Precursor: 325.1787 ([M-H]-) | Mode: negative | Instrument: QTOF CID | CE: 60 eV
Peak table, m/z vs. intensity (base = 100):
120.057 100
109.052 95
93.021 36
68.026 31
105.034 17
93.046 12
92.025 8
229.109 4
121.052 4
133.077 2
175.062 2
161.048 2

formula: C17H22N6O
smiles: CC1CN(c2ccccn2)CC1C(=O)NC1(c2nnc[nH]2)CCC1
